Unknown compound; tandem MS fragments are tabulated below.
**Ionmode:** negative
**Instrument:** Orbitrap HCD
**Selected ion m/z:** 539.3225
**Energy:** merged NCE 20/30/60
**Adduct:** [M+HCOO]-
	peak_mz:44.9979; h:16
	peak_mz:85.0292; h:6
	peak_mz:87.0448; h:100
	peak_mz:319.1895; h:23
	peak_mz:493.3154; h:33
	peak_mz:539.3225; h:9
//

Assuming [M+HCOO]-, what neutral mass results? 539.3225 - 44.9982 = 494.3243 Da.
Within 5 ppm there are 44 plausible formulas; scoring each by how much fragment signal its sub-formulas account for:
C28H46O7 -0.1 ppm, 100%
C29H50O2S2 -1.9 ppm, 100%
C25H38N10O +2.6 ppm, 100%
C29H42N4O3 -2.8 ppm, 100%
C25H46N6S2 +3.6 ppm, 100%
Result: C28H46O7 (-0.1 ppm, RDBE 6). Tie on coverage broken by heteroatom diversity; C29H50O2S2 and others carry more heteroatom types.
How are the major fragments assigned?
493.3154 C28H45O7-, loss of formic acid from the adduct (CH2O2)
319.1895 C19H27O4-, loss of C10H20O5
87.0448 C4H7O2-, loss of C25H40O7
85.0292 C4H5O2-, loss of C25H42O7
Annotation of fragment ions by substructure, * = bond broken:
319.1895 *C1CCC2(O)C3=CC(=O)C4CC(O)C(O)CC4(C)C3CCC12C
Thus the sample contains Panuosterone (C28H46O7), drawn as CC(C)C(C)(O)CC(O)C(C)(O)C1CCC2(O)C3=CC(=O)C4CC(O)C(O)CC4(C)C3CCC12C.
Natural-product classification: Terpenoids > Steroids > Ecdysteroids
Organisms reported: Tapinella panuoides
